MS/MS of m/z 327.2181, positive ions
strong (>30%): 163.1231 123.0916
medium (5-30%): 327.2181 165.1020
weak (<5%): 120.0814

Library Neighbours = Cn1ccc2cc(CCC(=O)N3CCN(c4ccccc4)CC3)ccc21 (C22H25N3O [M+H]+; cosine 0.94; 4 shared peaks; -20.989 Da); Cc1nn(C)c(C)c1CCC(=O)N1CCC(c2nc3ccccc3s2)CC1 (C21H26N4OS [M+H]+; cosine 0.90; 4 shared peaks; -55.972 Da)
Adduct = [M+H]+
Neutral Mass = 326.2107
Formula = C19H26N4O
Fragments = 165.1020 C9H13N2O+; 163.1231 C10H15N2+; 123.0916 C7H11N2+
Rdbe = 9
Groups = amide, aniline nitrogen, benzene ring, piperazine, pyrazole
Smiles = Cc1n[nH]c(C)c1C(C)CC(=O)N1CCN(c2ccccc2)CC1
Instrument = Orbitrap ID-X
Collision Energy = NCE 30
